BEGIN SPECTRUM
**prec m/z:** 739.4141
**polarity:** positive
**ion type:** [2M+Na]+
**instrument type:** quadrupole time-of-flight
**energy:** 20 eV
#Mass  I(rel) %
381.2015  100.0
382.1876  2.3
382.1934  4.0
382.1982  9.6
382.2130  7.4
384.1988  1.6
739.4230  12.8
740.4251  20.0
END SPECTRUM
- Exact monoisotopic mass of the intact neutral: 358.2117
- Give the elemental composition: C18H26N6O2
- Any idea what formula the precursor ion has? C36H52N12NaO4+
